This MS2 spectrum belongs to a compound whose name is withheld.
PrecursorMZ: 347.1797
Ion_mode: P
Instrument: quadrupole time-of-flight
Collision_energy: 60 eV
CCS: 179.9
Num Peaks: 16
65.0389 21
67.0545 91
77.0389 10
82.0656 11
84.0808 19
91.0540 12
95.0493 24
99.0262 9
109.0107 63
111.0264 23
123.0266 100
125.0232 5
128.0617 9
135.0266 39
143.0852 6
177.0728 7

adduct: [M+H]+
formula: C19H26N2O2S
groups: amide, thioether, benzene ring, piperidine
smiles: CC(=O)NC1CCN(C(=O)C2(Sc3ccccc3)CCCC2)CC1
